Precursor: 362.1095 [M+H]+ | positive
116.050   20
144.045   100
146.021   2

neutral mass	361.1038
formula	C18H14F3N3O2
smiles	N(C(=O)c1ccc2cc[nH]c2c1)c1ccccc1C(=O)NCC(F)(F)F
instrument	Bruker timsTOF Pro 2
collision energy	40 eV
ccs	257.7
